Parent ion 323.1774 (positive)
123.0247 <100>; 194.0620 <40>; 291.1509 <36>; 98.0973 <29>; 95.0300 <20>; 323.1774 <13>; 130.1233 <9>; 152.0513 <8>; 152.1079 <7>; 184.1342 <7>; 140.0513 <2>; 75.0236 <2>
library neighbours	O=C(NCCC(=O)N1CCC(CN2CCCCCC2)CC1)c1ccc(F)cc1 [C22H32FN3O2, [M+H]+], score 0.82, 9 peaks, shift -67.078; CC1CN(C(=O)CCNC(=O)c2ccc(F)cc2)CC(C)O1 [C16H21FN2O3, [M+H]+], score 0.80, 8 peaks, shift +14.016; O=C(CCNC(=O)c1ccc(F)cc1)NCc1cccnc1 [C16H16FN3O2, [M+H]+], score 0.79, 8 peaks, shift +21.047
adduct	[M+H]+
candidate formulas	C17H23FN2O3 (+2.6 ppm), C25H22 (-6.3 ppm), C10H20F2N8O2 (+7.4 ppm), C12H21F3N6O (-8.6 ppm); 30 CHNOPSFCl formulas within 10 ppm
formula	C17H23FN2O3
fragments	291.1509 C16H20FN2O2+, 194.0620 C10H9FNO2+, 123.0247 C7H4FO+, 98.0973 C6H12N+, 95.0300 C6H4F+
smiles	COC1(C)CCN(C(=O)CCNC(=O)c2ccc(F)cc2)CC1
instrument	Bruker timsTOF Pro 2
collision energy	stepped 20/40/60 eV
ccs	180.1
